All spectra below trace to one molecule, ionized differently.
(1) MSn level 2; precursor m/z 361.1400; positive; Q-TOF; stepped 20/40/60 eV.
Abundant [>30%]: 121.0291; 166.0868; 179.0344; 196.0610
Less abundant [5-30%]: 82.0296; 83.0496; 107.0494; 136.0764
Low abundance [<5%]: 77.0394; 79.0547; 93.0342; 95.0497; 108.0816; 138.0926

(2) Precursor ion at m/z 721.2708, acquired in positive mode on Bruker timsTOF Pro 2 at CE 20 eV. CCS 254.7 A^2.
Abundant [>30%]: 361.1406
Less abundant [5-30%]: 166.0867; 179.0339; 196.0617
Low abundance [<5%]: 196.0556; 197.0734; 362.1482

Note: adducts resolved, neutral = 360.1327 from 361.1400 as [M+H]+, 360.1318 from 721.2708 as [2M+H]+.
Question: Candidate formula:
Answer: C18H20N2O6
Question: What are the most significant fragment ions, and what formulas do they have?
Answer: from the [M+H]+ precursor, 196.0610 C9H10NO4+, 179.0344 C9H7O4+, 166.0868 C9H12NO2+, 136.0764 C8H10NO+, 121.0291 C7H5O2+
Question: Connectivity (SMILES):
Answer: Cc1cc(C2(NC(=O)c3ccc(OCC(=O)O)cc3)CCOCC2)on1
